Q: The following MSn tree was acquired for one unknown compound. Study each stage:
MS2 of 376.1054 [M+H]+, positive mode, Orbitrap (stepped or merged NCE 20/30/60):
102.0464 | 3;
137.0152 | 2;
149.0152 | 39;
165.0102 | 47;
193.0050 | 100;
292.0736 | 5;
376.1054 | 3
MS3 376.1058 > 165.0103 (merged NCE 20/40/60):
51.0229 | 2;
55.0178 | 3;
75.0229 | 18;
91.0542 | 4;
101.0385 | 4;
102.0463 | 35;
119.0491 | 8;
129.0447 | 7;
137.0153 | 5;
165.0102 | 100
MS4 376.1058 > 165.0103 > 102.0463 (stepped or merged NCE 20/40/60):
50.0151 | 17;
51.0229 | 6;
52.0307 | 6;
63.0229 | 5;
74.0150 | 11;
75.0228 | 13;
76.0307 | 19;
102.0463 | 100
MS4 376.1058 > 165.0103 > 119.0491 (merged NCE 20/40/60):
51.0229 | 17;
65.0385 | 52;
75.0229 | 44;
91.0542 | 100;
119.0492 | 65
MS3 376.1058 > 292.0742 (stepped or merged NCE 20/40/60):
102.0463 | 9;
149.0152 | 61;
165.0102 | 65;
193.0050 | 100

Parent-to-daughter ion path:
C18H19ClN3O4+ -(C9H13N3O3)-> C9H6ClO+ -(CClO)-> C8H6+
C18H19ClN3O4+ -(C3H4N2O)-> C15H15ClNO3+
- Suggest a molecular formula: C18H18ClN3O4
- Give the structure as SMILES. c1cc(Cl)cc2c1OCC(C(=O)N1CC(OC)CC1c1nnc(C)o1)=C2
- Which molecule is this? 2-[(2R,4R)-1-(6-chloro-2H-chromene-3-carbonyl)-4-methoxypyrrolidin-2-yl]-5-methyl-1,3,4-oxadiazole
